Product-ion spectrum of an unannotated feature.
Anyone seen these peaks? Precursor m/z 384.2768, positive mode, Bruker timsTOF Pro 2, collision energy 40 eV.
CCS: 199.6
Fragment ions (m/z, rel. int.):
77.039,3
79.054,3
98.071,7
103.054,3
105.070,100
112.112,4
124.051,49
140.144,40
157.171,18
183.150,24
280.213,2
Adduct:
[M+H]+
Calc. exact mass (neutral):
383.2685
Ion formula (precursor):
C22H34N5O+
Annotate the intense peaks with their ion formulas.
140.144 C9H18N+, 124.051 C5H6N3O+, 105.070 C8H9+
Annotation, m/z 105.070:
C8H9+
Neutral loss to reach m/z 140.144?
C13H16N4O
Any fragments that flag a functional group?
77.039 = phenyl
Empirical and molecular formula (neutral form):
C22H33N5O
Ring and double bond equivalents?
9
Functional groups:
tertiary amine, urea, benzene ring, piperidine, pyrazole
SMILES:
CCN1CCC(CCNC(=O)Nc2nn(C(C)c3ccccc3)cc2C)CC1
